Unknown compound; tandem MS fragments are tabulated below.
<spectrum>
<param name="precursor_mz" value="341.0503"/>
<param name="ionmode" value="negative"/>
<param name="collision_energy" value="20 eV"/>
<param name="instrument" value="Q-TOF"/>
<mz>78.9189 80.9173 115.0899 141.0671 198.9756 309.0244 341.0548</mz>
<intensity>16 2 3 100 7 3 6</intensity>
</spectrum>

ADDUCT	[M-H]-
FORMULA	C14H19BrN2O3
SMILES	COc1ccc(Br)cc1CC(=O)NC(C(N)=O)C(C)C
